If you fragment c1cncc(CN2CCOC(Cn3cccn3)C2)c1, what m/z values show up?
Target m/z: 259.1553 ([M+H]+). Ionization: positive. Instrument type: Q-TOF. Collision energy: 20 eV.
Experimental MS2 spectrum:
{"m_z": [259.156,94.066,98.061,166.098,191.119,92.050,125.071,107.061], "intensity": [100,98,44,26,14,8,4,4]}
Ion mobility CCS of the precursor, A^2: 153.7
